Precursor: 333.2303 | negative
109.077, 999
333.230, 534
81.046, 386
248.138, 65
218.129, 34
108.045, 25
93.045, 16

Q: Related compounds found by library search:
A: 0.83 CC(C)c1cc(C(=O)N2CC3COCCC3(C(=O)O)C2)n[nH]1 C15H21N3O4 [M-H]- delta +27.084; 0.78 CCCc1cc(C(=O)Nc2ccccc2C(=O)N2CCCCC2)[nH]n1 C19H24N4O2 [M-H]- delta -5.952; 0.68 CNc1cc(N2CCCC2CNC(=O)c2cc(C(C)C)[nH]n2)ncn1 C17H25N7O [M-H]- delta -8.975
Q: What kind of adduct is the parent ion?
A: [M-H]-
Q: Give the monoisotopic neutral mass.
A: 334.2369
Q: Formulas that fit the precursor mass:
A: C18H30N4O2 (+2.1 ppm), C17H35ClN2O2 (-3.4 ppm), C18H38OS2 (+3.5 ppm), C17H34O6 (+6.1 ppm); 13 CHNOPSFCl formulas within 10 ppm
Q: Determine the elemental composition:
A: C18H30N4O2
Q: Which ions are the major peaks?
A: 218.129 C12H16N3O-, 109.077 C6H9N2-, 81.046 C4H5N2-
Q: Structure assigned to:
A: N-{[4-(piperidin-1-yl)oxan-4-yl]methyl}-3-propyl-1H-pyrazole-5-carboxamide
Q: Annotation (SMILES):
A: CCCc1cc(C(=O)NCC2(N3CCCCC3)CCOCC2)[nH]n1
Q: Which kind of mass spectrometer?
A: Bruker timsTOF Pro 2
Q: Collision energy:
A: 40 eV
Q: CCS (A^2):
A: 191.6
